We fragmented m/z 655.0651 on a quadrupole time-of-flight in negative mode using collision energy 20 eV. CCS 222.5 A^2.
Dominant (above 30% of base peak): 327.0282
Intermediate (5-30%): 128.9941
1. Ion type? [2M-H]-
2. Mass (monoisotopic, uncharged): 328.0352
3. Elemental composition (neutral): C13H13FN2O3S2
4. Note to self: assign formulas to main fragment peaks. 327.0282 C13H12FN2O3S2-
